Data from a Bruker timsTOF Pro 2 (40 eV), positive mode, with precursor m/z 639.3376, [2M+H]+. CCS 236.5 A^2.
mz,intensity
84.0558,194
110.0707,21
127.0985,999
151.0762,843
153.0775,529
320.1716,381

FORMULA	C15H21N5O3
PRECURSOR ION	C30H43N10O6+
RDBE	8
GROUPS	methoxy; urea; benzene ring
SMILES	COc1ccc(CNC(=O)NC(C)c2nncn2C)cc1OC
